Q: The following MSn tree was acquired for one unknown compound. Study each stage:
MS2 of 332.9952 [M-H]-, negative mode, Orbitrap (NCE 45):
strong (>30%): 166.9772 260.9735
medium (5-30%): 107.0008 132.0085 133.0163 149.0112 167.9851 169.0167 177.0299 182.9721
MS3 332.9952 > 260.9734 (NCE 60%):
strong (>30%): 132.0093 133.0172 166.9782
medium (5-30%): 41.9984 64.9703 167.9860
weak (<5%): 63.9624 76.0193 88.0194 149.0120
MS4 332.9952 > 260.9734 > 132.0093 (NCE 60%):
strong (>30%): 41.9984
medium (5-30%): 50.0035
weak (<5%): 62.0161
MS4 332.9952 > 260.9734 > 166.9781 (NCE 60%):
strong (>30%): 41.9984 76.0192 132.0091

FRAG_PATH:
C11H10ClN2O6S- -(C3H4O2)-> C8H6ClN2O4S- -(CH4ClNO2S)-> C7H2NO2-
C11H10ClN2O6S- -(C3H4O2)-> C8H6ClN2O4S- -(CH4NO2S)-> C7H2ClNO2-
Elemental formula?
C11H11ClN2O6S
Q: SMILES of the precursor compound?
[nH]1c(=O)oc2cc(S(=O)(=O)N(C)CCC(=O)O)c(Cl)cc12
